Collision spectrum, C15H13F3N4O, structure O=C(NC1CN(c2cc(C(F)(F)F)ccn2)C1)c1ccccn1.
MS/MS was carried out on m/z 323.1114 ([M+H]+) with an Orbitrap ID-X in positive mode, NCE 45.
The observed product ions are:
80.0492 ... 0.101 = C5H6N+
96.0441 ... 0.198
106.0285 ... 0.024 = C6H4NO+
123.0550 ... 0.025 = C6H7N2O+
124.0390 ... 0.302
149.0707 ... 0.144 = C8H9N2O+
161.0707 ... 0.199 = C9H9N2O+
164.0316 ... 0.028
175.0476 ... 0.387 = C7H6F3N2+
181.0568 ... 0.024 = C9H7F2N2+
189.0632 ... 0.036 = C8H8F3N2+
201.0631 ... 1.000 = C9H8F3N2+
219.0739 ... 0.031
244.0690 ... 0.167 = C10H9F3N3O+
305.1006 ... 0.091 = C15H12F3N4+
323.1110 ... 0.056 = C15H14F3N4O+
